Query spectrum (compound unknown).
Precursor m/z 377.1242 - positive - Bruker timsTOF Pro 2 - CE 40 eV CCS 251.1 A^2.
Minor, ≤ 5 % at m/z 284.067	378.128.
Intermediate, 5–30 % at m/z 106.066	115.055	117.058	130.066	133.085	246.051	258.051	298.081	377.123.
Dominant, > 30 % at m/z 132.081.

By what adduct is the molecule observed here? [M+H]+
What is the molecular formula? C21H17FN4S
Q: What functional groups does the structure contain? aniline nitrogen; benzene ring; pyridine; pyrrolidine; thiophene; pyrimidine; aryl fluoride
Elucidated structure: Fc1ccc(-c2csc3ncnc(N4CCCC4c4cccnc4)c23)cc1
